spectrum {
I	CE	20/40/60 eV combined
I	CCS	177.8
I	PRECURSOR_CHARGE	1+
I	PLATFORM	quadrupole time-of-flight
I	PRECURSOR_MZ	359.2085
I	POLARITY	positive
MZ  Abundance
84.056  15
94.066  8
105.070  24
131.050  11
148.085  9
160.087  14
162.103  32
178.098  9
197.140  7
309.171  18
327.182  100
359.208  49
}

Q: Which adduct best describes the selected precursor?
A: [M+H]+
Q: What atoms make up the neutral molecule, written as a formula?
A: C19H26N4O3
Q: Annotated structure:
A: c1(COC)cccc(CC(=O)NCC2CC(c3nncn3C)CC2O)c1
